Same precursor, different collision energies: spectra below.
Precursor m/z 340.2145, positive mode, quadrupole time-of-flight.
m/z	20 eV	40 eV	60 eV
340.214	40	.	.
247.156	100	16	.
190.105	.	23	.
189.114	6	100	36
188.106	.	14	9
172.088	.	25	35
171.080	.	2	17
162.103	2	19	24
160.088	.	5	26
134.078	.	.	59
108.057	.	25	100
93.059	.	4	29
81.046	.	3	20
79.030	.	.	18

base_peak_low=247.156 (C13H19N4O+); base_peak_high=108.057 (C5H6N3+)
ADDUCT: [M+H]+
FRAGMENTS: 247.156 C13H19N4O+, 189.114 C10H13N4+, 188.106 C12H14NO+, 172.088 C10H10N3+, 162.103 C9H12N3+, 160.088 C9H10N3+, 108.057 C5H6N3+, 93.059 C6H7N+
FORMULA: C19H25N5O
SMILES: c1(N2CCC(C(=O)NC(C)CNc3ccccc3)CC2)cnccn1
